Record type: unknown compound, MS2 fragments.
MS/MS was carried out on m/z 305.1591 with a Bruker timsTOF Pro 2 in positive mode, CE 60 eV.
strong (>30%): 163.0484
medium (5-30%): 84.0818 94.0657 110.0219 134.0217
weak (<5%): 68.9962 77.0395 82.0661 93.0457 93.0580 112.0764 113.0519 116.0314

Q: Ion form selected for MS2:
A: [M+H]+
Q: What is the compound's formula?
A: C13H19F3N4O
Q: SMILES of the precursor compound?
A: CN(Cc1cn(C)nc1C(F)(F)F)C(=O)C1CCNCC1
Q: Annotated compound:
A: N-methyl-N-{[1-methyl-3-(trifluoromethyl)-1H-pyrazol-4-yl]methyl}piperidine-4-carboxamide
